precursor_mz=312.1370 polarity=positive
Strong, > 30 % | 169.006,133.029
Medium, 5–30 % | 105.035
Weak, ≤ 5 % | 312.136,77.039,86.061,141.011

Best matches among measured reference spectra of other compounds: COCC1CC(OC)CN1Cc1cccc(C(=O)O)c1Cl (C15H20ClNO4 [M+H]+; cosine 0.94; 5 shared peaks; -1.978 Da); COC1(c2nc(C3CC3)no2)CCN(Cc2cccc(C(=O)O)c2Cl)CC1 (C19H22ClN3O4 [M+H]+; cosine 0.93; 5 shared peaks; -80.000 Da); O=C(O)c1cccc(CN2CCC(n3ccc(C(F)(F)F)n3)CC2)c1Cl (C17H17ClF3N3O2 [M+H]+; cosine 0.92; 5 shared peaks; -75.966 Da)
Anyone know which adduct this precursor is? [M+H]+
Exact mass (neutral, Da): 311.1288
Composition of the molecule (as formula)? C16H22ClNO3
Diagnostic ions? 105.035 = benzoyl
Q: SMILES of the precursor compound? CC(C)COC1CCN(Cc2cccc(C(=O)O)c2Cl)C1
Record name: 2-chloro-3-{[3-(2-methylpropoxy)pyrrolidin-1-yl]methyl}benzoic acid
Instrument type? Bruker timsTOF Pro 2
Collision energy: 40 eV
CCS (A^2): 175.1
